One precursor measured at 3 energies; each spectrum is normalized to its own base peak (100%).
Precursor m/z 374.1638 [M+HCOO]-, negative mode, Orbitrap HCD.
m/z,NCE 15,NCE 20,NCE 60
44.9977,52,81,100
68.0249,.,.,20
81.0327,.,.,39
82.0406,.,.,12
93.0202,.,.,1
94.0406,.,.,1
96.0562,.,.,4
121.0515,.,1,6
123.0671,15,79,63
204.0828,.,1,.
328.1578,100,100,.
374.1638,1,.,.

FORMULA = C17H20FN5O
SMILES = O=C(NCC1(Cc2ccc(F)cc2)CC1)N1CCn2ncnc2C1
